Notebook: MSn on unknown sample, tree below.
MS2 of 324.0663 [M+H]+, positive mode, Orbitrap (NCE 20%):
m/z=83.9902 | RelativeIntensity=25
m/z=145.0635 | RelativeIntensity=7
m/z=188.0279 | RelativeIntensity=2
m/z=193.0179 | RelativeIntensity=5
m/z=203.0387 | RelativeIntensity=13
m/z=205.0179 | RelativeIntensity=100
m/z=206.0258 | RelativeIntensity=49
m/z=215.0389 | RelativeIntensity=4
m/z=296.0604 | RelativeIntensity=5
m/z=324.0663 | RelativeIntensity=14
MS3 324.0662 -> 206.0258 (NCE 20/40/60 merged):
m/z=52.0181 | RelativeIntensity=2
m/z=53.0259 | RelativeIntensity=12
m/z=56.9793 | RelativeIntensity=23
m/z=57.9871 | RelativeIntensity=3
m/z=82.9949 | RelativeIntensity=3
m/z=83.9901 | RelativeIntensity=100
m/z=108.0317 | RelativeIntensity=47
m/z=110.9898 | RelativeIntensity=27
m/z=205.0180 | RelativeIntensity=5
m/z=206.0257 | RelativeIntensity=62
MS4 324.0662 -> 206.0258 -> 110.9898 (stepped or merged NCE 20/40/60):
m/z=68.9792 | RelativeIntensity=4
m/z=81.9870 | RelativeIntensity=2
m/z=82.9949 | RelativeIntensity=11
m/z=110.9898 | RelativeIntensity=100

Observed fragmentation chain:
C14H10N7OS+ -(C6H4N3)-> C8H6N4OS+
- What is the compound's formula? C14H9N7OS
- Deduced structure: c1ccc2nnn(Cc3nnc4sc(-c5ccco5)nn34)c2c1
